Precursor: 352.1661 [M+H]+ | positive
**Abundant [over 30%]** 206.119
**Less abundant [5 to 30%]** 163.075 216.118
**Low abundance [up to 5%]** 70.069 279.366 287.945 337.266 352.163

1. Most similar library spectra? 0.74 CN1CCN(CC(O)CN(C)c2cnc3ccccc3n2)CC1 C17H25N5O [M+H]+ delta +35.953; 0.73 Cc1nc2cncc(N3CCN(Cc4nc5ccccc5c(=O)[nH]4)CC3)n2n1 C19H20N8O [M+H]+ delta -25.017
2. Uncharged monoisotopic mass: 351.1583
3. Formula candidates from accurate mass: C20H21N3O3 (+1.5 ppm), C15H21F4N3O2 (+5.2 ppm), C8H18F5N9O (+9.6 ppm); 53 CHNOPSFCl formulas within 10 ppm
4. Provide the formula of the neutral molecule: C20H21N3O3
5. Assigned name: 8-methoxy-4-[1-(3-phenyl-1,2,4-oxadiazol-5-yl)ethyl]-2,3,4,5-tetrahydro-1,4-benzoxazepine
6. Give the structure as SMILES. COc1ccc2c(c1)OCCN(C(C)c1nc(-c3ccccc3)no1)C2
7. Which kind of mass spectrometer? Bruker timsTOF Pro 2
8. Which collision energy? 20 eV
9. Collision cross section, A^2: 258.8
